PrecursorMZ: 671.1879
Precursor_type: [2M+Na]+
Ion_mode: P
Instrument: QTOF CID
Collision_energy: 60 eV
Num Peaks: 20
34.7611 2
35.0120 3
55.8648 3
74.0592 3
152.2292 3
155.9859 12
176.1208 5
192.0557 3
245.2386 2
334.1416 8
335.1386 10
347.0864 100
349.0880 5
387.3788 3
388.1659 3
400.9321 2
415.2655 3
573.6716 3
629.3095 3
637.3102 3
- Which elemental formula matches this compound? C14H17ClN4O3
- Major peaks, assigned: 155.9859 C6H3ClNO2+
- What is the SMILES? CCOc1ncc(C(=O)N(C)Cc2nc(CC)no2)cc1Cl
